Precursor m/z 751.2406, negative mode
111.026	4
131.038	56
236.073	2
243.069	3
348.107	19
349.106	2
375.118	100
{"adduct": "[2M-H]-", "formula": "C22H20N2O2S", "smiles": "Cc1cc(C(=O)Nc2ccccc2COc2ccc(CC#N)cc2)sc1C", "name": "N-(2-{[4-(cyanomethyl)phenoxy]methyl}phenyl)-4,5-dimethylthiophene-2-carboxamide", "instrument": "Bruker timsTOF Pro 2", "collision_energy": "stepped 20/40/60 eV", "ccs": "265.6"}
